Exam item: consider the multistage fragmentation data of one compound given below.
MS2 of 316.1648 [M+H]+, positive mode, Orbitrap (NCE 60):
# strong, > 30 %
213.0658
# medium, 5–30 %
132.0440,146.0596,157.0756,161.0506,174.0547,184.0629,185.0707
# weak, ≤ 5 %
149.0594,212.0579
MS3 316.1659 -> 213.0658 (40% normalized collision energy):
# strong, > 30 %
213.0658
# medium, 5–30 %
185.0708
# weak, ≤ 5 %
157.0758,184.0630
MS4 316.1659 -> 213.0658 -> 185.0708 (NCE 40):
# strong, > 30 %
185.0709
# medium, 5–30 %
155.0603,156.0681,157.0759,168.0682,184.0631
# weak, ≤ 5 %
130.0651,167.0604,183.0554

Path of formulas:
C17H22N3O3+ -(C5H13NO)-> C12H9N2O2+ -(CO)-> C11H9N2O+
formula	C17H21N3O3
smiles	CCOc1ccc(Nc2ncccc2C(=O)NCC(C)O)cc1
